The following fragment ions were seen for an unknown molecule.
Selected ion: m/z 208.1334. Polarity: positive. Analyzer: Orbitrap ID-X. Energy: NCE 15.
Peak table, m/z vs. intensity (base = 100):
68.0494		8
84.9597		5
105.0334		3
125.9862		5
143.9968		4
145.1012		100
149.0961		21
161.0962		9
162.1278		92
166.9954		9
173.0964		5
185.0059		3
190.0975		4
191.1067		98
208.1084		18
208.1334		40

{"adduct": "[M+H]+", "formula": "C12H17NO2", "smiles": "Cc1cc(C)c(CC(N)C(=O)O)c(C)c1", "name": "2-Amino-3-(2,4,6-trimethylphenyl)propanoic acid"}
